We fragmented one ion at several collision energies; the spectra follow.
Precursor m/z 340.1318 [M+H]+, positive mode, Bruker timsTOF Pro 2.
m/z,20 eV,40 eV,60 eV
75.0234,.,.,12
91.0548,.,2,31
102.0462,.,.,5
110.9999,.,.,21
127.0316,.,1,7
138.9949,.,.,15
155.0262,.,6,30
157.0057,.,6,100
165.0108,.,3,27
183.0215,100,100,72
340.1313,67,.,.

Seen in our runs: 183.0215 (C9H8ClO2+) tops the low-energy scan, 157.0057 (C7H6ClO2+) tops the high-energy scan.
1. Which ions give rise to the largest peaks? 183.0215 C9H8ClO2+, 165.0108 C9H6ClO+, 157.0057 C7H6ClO2+, 155.0262 C8H8ClO+, 138.9949 C7H4ClO+, 110.9999 C6H4Cl+, 91.0548 C7H7+, 75.0234 C6H3+
2. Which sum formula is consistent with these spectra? C17H22ClNO4
3. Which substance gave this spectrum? 2-{1-[(8-chloro-2,3-dihydro-1,4-benzodioxin-6-yl)methyl]azepan-4-yl}acetic acid
4. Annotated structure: O=C(O)CC1CCCN(Cc2cc(Cl)c3c(c2)OCCO3)CC1
